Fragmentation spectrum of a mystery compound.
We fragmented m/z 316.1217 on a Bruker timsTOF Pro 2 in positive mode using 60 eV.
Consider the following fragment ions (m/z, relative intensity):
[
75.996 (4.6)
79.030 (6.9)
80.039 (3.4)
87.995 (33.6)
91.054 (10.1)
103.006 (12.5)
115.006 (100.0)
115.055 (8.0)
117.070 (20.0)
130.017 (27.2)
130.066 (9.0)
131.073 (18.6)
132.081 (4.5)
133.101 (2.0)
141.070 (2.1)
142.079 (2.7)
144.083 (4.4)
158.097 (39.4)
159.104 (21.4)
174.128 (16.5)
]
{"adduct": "[M+H]+", "neutral_mass": "315.1138", "diagnostic_ions": "91.054 = benzyl/tropylium", "formula": "C17H18ClN3O", "groups": "amide; benzene ring; pyrimidine; aryl chloride", "smiles": "c1c(C(C)C)ccc2c1C(NC(=O)c1ncncc1Cl)CC2"}
